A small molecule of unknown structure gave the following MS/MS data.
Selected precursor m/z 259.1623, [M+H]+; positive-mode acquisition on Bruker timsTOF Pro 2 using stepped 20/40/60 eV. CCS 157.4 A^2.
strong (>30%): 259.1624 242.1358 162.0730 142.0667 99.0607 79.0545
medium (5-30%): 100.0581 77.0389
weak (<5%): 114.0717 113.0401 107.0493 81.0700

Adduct [M+H]+ -> M = 259.1623 - 1.0073 = 258.1550 Da
Neutral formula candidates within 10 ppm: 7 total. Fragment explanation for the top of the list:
C13H20F2N2O +2.5 ppm, 97%
C13H23FN2S -6.1 ppm, 34%
C16H19FN2 +7.0 ppm, 34%
In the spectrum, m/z 107.0493 is attributed to C7H7O+ from C13H20F2N2O, which C16H19FN2 cannot reproduce.
C13H20F2N2O (+2.5 ppm, RDBE 4) gives the best fit to the product ions.
Explained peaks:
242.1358 C13H18F2NO+, loss of ammonia (H3N)
162.0730 C7H10F2NO+, loss of C6H11N
142.0667 C7H9FNO+, loss of C6H12FN
99.0607 C6H8F+, loss of C7H13FN2O
79.0545 C6H7+, loss of C7H14F2N2O
Observed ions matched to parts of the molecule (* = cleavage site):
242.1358 *C1CC(C(=O)N2CCCC(F)(F)CC2)C2CC12
162.0730 *C(=O)N1CCCC(F)(F)CC1
79.0545 *C1CC(*)C2CC12
Record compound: rac-(1R,2R,4S,5S)-4-(4,4-difluoroazepane-1-carbonyl)bicyclo[3.1.0]hexan-2-amine [C13H20F2N2O] NC1CC(C(=O)N2CCCC(F)(F)CC2)C2CC12
Stereo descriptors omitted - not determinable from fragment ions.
